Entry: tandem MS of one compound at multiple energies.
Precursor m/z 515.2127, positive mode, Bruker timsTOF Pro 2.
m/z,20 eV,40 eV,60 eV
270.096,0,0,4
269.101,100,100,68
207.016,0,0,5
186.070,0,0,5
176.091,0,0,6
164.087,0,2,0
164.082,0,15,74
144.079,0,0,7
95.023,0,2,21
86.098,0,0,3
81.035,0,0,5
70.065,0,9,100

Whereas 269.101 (C12H14N4NaO2+) is the most intense fragment under gentle conditions, 70.065 (C4H8N+) prevails under harsh ones.
What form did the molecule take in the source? [2M+Na]+
Propose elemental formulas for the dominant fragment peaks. 269.101 C12H14N4NaO2+; 164.082 C8H10N3O+; 95.023 C4H3N2O+; 70.065 C4H8N+
Formula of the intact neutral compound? C12H14N4O2
Assigned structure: Cc1cc(C2CCCN2C(=O)c2cc[nH]n2)no1
